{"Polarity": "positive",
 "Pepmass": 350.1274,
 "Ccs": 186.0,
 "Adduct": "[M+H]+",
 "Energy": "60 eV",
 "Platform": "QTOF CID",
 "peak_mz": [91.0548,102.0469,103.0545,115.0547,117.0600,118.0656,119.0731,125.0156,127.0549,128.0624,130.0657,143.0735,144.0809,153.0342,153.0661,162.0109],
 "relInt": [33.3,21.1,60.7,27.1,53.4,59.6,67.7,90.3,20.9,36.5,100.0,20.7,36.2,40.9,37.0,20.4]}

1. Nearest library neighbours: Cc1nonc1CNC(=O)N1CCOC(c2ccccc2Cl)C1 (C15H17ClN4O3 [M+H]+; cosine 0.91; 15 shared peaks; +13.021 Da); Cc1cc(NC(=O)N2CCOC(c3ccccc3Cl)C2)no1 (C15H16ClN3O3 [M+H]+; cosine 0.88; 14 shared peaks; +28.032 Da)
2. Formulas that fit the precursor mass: C17H20ClN3O3 (+2.3 ppm), C15H16F5N3O (-3.5 ppm), C11H21ClN7O2P (+5.3 ppm), C14H20FNO8 (+8.1 ppm), C10H19N7O5S (+9.4 ppm); 81 CHNOPSFCl formulas within 10 ppm
3. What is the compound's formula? C17H20ClN3O3
4. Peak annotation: 153.0661 C7H9N2O2+; 144.0809 C10H10N+; 130.0657 C9H8N+; 128.0624 C10H8+; 125.0156 C7H6Cl+; 119.0731 C8H9N+; 118.0656 C8H8N+; 103.0545 C8H7+
5. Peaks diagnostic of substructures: 125.0156 = chlorobenzyl; 91.0548 = benzyl/tropylium
6. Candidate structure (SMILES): CC(C)c1cc(NC(=O)N2CCOC(c3cccc(Cl)c3)C2)no1
